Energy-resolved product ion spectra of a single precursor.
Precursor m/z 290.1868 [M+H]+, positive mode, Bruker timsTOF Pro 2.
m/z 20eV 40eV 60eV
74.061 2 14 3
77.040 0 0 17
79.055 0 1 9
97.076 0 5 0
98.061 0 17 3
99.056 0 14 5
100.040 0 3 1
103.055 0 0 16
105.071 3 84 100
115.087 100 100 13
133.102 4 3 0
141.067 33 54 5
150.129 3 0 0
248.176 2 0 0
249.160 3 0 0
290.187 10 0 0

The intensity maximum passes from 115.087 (C5H11N2O+) at low energy to 105.071 (C8H9+) at high energy.
fragments: 141.067 C6H9N2O2+; 115.087 C5H11N2O+; 105.071 C8H9+; 103.055 C8H7+; 99.056 C4H7N2O+; 98.061 C5H8NO+; 77.040 C6H5+; 74.061 C3H8NO+
formula: C16H23N3O2
smiles: N(CC(C)c1cccc(C)c1)C(=O)N1CC(NC(C)=O)C1
